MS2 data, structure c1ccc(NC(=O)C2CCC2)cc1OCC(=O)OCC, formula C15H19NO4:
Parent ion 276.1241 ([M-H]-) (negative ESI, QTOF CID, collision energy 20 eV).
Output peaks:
**MAJOR** 134.0249 [C7H4NO2-] / 189.0794 [C11H11NO2-] / 276.1247 [C15H18NO4-]
**MODERATE** 218.1167 [C13H16NO2-]
**MINOR** 230.0805 [C13H12NO3-]
CCS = 169.0
